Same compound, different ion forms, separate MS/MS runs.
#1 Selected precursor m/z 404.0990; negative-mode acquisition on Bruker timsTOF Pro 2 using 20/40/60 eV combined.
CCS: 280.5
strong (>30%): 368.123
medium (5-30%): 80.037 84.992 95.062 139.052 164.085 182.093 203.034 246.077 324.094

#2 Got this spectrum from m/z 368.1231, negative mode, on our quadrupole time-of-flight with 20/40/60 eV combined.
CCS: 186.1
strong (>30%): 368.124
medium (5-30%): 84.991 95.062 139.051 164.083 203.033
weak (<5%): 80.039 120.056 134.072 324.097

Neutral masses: 369.1296 from 404.0990 as [M+Cl]-; 369.1304 from 368.1231 as [M-H]-.
FORMULA	C17H18F3N3O3
FRAGMENTS	from the [M-H]- precursor, 203.033 C9H6F3O2-; 164.083 C8H10N3O-; 95.062 C5H7N2-; 84.991 CF3O-; 80.039 C4H4N2-
SMILES	CCc1nc[nH]c1C(=O)N1CCOC(c2cccc(OC(F)(F)F)c2)C1
NAME	4-(4-ethyl-1H-imidazole-5-carbonyl)-2-[3-(trifluoromethoxy)phenyl]morpholine
